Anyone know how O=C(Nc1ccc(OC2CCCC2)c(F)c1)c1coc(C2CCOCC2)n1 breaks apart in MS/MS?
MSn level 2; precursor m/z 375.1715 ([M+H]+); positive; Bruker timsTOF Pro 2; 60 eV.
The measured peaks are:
strong (>30%): 77.040 94.066 106.066 122.061 150.056 152.071 180.067
medium (5-30%): 134.061
